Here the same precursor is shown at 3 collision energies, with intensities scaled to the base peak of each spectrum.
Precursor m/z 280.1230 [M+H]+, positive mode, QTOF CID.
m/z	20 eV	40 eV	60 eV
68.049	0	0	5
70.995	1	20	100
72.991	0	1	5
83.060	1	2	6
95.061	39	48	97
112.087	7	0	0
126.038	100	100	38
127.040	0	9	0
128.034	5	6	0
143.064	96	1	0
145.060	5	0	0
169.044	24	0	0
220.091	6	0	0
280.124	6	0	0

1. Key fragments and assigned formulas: 169.044 C7H9N2OS+; 143.064 C6H11N2S+; 126.038 C6H8NS+; 95.061 C5H7N2+
2. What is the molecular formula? C12H17N5OS
3. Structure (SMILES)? CCc1nc(CNC(=O)NCc2ccnn2C)cs1
